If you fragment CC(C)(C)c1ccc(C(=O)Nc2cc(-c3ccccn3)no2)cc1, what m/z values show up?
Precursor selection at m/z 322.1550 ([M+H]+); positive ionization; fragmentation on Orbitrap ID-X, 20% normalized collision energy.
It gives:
S over 30%: 322.1552 [C19H20N3O2+], 161.0961 [C11H13O+] | M 5 to 30%: 145.0395 [C8H5N2O+] | W up to 5%: 178.1228 [C11H16NO+], 163.0502
